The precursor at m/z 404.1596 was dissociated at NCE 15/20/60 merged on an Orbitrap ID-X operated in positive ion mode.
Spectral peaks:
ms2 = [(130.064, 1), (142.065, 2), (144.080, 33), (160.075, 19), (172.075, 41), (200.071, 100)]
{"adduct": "[M+H]+", "candidate_formulas": "C23H21N3O4 (-2.2 ppm), C14H23FN7O4P (-2.5 ppm), C16H26F4NO4P (-3.1 ppm), C19H17N9O2 (+4.5 ppm); 63 CHNOPSFCl formulas within 5 ppm", "formula": "C23H21N3O4", "class": "Organic acids and derivatives > Carboxylic acids and derivatives", "smiles": "Cc1cc(=O)n(CC(=O)NC(Cc2c[nH]c3ccccc23)C(=O)O)c2ccccc12"}
